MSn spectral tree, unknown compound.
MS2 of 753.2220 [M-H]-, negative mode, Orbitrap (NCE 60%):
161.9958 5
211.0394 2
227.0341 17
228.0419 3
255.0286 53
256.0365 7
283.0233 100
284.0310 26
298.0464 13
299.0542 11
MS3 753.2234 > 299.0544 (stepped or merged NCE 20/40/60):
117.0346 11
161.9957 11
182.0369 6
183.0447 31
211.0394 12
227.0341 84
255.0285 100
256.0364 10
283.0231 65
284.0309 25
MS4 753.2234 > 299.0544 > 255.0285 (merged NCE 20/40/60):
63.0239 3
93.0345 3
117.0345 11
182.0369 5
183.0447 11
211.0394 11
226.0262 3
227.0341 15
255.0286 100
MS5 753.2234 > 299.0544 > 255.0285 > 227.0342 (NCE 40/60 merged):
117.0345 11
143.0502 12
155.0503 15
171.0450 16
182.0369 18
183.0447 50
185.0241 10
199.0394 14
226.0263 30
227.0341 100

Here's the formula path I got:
C34H41O19- -(C18H30O13)-> C16H11O6- -(C2H4O)-> C14H7O5- -(CO)-> C13H7O4-
- Chemical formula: C34H42O19
- What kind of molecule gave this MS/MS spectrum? Flavonoid glycosides
- Structural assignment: COc1cc(O)c2c(=O)c(OC3OC(COC4OC(C)C(O)C(OC5OC(C)C(O)C(O)C5O)C4O)C(O)C(O)C3O)c(-c3ccc(O)cc3)oc2c1
- Name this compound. Catharticin
